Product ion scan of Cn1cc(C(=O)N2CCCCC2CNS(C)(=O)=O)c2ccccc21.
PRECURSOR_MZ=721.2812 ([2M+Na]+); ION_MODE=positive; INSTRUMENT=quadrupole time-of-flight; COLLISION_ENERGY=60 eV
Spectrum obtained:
158.061(3)
276.147(19)
372.135(100)
CCS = 257.0
